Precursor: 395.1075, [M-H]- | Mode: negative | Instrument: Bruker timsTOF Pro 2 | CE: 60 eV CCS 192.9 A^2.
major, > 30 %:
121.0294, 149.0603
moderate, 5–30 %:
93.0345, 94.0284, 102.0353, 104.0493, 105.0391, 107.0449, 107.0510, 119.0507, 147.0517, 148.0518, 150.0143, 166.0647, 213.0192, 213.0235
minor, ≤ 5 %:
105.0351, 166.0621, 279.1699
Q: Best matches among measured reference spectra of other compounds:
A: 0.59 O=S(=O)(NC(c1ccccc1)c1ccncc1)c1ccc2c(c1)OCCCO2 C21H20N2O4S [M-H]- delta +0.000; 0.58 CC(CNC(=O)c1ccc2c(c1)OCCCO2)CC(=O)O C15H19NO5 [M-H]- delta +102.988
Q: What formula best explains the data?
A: C21H20N2O4S
Q: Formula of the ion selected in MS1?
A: C21H19N2O4S-
Q: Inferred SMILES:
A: O=S(=O)(NC(c1ccccc1)c1ccccn1)c1ccc2c(c1)OCCCO2
